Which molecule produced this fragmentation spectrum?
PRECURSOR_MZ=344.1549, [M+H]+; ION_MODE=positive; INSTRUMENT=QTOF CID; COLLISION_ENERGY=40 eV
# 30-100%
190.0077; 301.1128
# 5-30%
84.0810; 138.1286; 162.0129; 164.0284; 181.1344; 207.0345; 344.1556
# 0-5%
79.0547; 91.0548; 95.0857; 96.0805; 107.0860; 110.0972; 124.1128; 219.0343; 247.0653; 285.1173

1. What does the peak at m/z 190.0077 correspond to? C8H4N3OS+
2. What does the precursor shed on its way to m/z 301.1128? C2H5N
3. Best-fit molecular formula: C17H21N5OS
4. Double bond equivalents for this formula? 10
5. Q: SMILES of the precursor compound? CN1CCCC1C1CCCN1C(=O)c1cnc(-c2ncccn2)s1
